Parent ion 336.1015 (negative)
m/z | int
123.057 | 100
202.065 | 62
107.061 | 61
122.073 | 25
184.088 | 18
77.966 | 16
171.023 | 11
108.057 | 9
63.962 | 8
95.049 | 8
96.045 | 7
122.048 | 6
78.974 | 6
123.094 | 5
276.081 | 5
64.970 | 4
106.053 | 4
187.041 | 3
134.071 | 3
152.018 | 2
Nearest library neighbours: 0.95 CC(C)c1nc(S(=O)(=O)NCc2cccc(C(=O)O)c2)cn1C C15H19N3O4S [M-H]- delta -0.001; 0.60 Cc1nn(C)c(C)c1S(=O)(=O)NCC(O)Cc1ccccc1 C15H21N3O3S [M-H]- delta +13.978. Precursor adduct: [M-H]-. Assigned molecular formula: C15H19N3O4S. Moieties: carboxylic acid, sulfonamide, benzene ring, imidazole. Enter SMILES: OC(=O)c1ccc(CNS(=O)(=O)c2cn(C)c(C(C)C)n2)cc1. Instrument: Bruker timsTOF Pro 2. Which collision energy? 60 eV. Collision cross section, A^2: 173.9.
